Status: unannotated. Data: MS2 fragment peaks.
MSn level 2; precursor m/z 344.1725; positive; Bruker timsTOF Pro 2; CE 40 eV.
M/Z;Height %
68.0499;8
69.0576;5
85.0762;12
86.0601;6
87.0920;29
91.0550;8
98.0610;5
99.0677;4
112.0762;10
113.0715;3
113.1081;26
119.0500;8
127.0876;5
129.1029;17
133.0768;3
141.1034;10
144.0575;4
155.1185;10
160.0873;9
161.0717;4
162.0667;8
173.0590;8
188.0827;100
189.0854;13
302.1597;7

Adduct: [M+H]+
Formula: C17H21N5O3
Name: 1-(4-acetylpiperazin-1-yl)-2-[3-(1H-1,2,4-triazol-1-yl)phenoxy]propan-1-one
Smiles: CC(=O)N1CCN(C(=O)C(C)Oc2cccc(-n3cncn3)c2)CC1
